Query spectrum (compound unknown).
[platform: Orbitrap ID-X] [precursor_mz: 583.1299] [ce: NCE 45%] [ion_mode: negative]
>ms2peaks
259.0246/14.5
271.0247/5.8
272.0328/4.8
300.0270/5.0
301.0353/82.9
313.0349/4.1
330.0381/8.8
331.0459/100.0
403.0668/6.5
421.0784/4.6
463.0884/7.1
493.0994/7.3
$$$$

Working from [M-H]-: M = 583.1299 + 1.0073 = 584.1372 Da.
Candidates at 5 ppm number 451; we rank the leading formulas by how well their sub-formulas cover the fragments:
C27H24F3N6O2PS +0.1 ppm, 100%
C23H24N10O5S2 -0.1 ppm, 100%
C25H28O16 -1.0 ppm, 100%
C21H23F6N6O5P 0.0 ppm, 98%
Candidate C25H28O16 preferred (-1.0 ppm, RDBE 12); candidates such as C23H24N10O5S2 achieve the same coverage only with more heteroatom kinds.
Can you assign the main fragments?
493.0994 C22H21O13-, loss of C3H6O3
331.0459 C16H11O8-, loss of C9H16O8
330.0381 C16H10O8-, loss of C9H17O8
301.0353 C15H9O7-, loss of C10H18O9
259.0246 C13H7O6-, loss of C12H20O10
Record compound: Neomangiferin [C25H28O16] O=c1c2cc(OC3OC(CO)C(O)C(O)C3O)c(O)cc2oc2cc(O)c(C3OC(CO)C(O)C(O)C3O)c(O)c12
Which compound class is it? Benzopyrans
Organism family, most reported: Gentianaceae
